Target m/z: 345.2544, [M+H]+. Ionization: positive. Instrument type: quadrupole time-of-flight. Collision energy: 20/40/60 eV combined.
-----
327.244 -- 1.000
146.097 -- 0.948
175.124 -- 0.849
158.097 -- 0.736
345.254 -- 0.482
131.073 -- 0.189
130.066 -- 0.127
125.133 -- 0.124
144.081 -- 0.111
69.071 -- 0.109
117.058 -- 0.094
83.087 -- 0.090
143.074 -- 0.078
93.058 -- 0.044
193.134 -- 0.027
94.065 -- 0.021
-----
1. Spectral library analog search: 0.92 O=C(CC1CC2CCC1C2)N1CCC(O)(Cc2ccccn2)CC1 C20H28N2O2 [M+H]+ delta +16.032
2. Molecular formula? C21H32N2O2
3. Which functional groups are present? amide, alcohol, pyridine, piperidine
4. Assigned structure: CC1CC(C(=O)N2CCC(O)(Cc3ccccn3)CC2)CC(C)(C)C1
